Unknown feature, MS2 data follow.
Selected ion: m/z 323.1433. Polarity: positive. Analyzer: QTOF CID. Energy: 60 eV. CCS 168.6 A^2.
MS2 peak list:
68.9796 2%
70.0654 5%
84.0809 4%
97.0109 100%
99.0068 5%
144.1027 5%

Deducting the [M+H]+ adduct from the precursor gives 323.1433 - 1.0073 = 322.1360 Da.
Mass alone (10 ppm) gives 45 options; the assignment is C16H22N2O3S, error +2.8 ppm, RDBE 7.
Interpretation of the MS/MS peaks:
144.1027 C7H14NO2+, loss of C9H9NOS
97.0109 C5H5S+, loss of C11H18N2O3
84.0809 C5H10N+, loss of C11H13NO3S
70.0654 C4H8N+, loss of C12H15NO3S; pyrrolinium (proline/pyrrolidine immonium)
Q: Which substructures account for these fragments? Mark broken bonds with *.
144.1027 *OCC(O)CN1CCCC1*
97.0109 *Cc1cccs1
84.0809 *CN1CCCC1*
70.0654 *C1CCCN1*
The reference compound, Cc1cc(C2CCCN2CC(O)COCc2cccs2)on1, has the formula C16H22N2O3S.
